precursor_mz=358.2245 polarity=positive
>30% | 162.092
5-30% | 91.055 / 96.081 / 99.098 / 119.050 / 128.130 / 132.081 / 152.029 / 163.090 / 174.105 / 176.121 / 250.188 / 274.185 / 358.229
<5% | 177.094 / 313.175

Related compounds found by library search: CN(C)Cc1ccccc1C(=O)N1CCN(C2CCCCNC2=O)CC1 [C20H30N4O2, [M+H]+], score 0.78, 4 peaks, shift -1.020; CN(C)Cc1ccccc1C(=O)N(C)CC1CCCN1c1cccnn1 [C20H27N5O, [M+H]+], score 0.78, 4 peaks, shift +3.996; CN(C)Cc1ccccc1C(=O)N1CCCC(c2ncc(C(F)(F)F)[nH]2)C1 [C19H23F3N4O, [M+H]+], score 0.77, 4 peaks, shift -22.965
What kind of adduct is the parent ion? [M+NH4]+
Give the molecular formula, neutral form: C19H24N4O2
Elemental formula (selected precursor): C19H28N5O2+
Assign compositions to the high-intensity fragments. 176.121 C10H14N3+, 174.105 C10H12N3+, 163.090 C9H11N2O+, 162.092 C10H12NO+, 132.081 C9H10N+, 119.050 C8H7O+, 91.055 C7H7+
What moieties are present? amide; urea; benzene ring; pyridine
Top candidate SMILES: CCC(NC(=O)NC(C)c1cccc(NC(C)=O)c1)c1ccncc1
Instrument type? Bruker timsTOF Pro 2
Which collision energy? 20/40/60 eV combined
CCS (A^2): 187.1
